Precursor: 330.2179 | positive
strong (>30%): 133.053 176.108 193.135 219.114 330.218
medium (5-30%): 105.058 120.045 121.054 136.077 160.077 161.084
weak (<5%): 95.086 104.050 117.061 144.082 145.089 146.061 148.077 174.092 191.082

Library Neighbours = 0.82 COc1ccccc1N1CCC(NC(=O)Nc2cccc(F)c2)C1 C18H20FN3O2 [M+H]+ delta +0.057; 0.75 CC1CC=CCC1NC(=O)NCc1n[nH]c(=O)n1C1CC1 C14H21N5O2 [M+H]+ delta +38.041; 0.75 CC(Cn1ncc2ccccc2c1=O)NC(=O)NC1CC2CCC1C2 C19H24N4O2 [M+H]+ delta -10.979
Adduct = [M+H]+
Neutral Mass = 329.2103
Candidate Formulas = C19H27N3O2 (+0.9 ppm), C9H28FN9OS (-4.7 ppm), C12H24FN9O (+5.6 ppm); 19 CHNOPSFCl formulas within 10 ppm
Formula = C19H27N3O2
Smiles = COc1ccccc1N1CCC(NC(=O)NCC2CC=CCC2)C1
Instrument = Bruker timsTOF Pro 2
Collision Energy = stepped 20/40/60 eV
Ccs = 184.6
